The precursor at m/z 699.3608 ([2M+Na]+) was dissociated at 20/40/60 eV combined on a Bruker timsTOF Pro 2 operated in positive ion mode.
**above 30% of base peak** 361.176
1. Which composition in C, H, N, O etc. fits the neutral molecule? C18H22N6O
